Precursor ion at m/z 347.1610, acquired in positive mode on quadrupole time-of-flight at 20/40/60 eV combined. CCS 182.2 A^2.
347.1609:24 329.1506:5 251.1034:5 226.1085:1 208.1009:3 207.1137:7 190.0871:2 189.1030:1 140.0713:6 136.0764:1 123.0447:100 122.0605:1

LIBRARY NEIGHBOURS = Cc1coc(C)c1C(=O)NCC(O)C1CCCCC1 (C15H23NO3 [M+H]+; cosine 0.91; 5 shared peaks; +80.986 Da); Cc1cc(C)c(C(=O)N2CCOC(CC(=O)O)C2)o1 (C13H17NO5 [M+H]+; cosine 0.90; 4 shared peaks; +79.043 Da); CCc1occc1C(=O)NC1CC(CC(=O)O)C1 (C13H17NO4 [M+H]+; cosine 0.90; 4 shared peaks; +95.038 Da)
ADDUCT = [M+H]+
FORMULA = C18H22N2O5
FRAGMENTS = 207.1137 C11H15N2O2+; 140.0713 C7H10NO2+; 123.0447 C7H7O2+
SMILES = Cc1cc(C)c(C(=O)NC2COCC2NC(=O)c2oc(C)cc2C)o1
